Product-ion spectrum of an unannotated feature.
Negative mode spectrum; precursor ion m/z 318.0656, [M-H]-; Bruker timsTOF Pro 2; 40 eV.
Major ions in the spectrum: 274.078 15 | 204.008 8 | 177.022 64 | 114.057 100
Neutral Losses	CO2 (carbon dioxide) to 274.078
Formula	C15H14ClN3O3
Groups	carboxylic acid; amide; benzene ring; pyrrolidine; pyrazole; aryl chloride
Smiles	[nH]1cc(C(=O)N2CCC(C(=O)O)C2)c(-c2cccc(Cl)c2)n1
